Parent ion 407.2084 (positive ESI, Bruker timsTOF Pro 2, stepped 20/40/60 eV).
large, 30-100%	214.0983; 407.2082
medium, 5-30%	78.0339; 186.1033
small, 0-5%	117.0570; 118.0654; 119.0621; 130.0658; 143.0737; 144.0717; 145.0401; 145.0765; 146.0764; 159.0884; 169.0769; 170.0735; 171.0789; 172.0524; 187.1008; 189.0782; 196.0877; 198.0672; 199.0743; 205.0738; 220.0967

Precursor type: [M+H]+. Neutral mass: 406.2005. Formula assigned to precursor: C23H27N4O3+. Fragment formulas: 214.0983 C12H12N3O+, 186.1033 C11H12N3+, 78.0339 C5H4N+. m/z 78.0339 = C5H4N+. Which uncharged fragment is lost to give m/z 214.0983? C11H15NO2. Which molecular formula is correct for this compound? C23H26N4O3. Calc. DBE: 13. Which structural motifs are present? amide; methoxy; benzene ring; pyridine; pyrazole. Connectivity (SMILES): COc1cc2c(cc1OC)CN(C(=O)c1cnn(-c3ccccn3)c1C(C)C)CC2.
